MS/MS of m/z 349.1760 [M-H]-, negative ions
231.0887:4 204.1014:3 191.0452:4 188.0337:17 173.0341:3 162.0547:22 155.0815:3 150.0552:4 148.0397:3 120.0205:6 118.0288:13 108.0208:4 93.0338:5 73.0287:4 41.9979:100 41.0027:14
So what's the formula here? C18H26N2O5
Precursor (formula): C18H25N2O5-
Diagnostic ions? 41.9979 = cyanate
Inferred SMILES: COC(=O)CCNC(=O)C(CC(C)C)NC(=O)c1ccc(OC)cc1
Which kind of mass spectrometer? Orbitrap ID-X
Energy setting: 60% (normalized)
